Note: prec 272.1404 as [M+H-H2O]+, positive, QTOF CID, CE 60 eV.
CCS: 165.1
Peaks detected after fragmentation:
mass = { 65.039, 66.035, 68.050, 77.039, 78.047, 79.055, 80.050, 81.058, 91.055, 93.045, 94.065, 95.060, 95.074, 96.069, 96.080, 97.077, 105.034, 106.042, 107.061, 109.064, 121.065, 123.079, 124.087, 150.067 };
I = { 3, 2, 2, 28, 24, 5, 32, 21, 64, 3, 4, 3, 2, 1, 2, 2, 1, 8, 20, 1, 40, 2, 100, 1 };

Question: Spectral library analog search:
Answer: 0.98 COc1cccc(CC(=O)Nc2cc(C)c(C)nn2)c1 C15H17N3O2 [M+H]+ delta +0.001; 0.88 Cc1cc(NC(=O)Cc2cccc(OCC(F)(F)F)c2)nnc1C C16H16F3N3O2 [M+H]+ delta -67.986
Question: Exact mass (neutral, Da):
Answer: 289.1426
Question: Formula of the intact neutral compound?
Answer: C15H19N3O3
Question: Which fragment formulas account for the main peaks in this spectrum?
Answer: 124.087 C6H10N3+; 121.065 C8H9O+; 91.055 C7H7+; 80.050 C5H6N+; 77.039 C6H5+
Question: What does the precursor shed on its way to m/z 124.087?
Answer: C9H8O2
Question: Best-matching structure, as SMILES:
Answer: Cn1cncc1C1CC1C(=O)NC1CC2CC2(C(=O)O)C1
